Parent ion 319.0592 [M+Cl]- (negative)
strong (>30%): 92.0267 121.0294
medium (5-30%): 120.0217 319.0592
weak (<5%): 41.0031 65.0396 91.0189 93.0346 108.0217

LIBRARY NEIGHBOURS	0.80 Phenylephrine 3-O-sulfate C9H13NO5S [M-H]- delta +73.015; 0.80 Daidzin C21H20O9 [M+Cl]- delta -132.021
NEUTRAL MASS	284.0896
FORMULA	C13H16O7
RDBE	6
CLASS	Organic oxygen compounds > Organooxygen compounds > Carbohydrates and carbohydrate conjugates
GROUPS	aldehyde; alcohol; glycoside; benzene ring
SMILES	O=Cc1ccc(OC2OC(CO)C(O)C(O)C2O)cc1
NAME	Helicide
INSTRUMENT	Orbitrap ID-X, MSn scans merged into one pseudo-MS2
COLLISION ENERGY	merged NCE 15/20/40/60
